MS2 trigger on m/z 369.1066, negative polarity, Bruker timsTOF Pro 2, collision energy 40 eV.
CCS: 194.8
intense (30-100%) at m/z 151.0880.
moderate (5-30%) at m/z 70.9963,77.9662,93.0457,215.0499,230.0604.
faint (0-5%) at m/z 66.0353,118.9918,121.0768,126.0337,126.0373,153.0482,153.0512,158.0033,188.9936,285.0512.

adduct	[M-H]-
neutral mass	370.1133
formula	C15H22N4O3S2
fragments	230.0604 C8H12N3O3S-, 151.0880 C8H11N2O-, 77.9662 NO2S-
name	N-[2-(2-ethyl-1,3-thiazol-4-yl)ethyl]-1-(oxan-4-yl)-1H-pyrazole-4-sulfonamide
smiles	CCc1nc(CCNS(=O)(=O)c2cnn(C3CCOCC3)c2)cs1
